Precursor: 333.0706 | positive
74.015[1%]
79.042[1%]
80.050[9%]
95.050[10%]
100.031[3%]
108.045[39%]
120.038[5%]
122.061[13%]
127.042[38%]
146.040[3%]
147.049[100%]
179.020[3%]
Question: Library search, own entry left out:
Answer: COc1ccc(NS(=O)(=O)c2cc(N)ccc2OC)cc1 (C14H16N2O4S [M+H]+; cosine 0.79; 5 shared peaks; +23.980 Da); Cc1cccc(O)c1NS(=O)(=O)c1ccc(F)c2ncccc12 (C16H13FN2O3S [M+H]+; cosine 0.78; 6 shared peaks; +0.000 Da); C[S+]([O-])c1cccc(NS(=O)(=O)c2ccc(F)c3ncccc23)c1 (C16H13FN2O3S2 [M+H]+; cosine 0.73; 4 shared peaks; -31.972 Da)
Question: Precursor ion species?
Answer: [M+H]+
Question: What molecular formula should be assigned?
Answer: C16H13FN2O3S
Question: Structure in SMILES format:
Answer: COc1ccc(NS(=O)(=O)c2ccc(F)c3ncccc23)cc1
Question: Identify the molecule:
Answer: 8-fluoro-N-(4-methoxyphenyl)quinoline-5-sulfonamide
Question: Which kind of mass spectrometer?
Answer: Bruker timsTOF Pro 2
Question: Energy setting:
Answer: 60 eV
Question: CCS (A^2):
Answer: 169.4
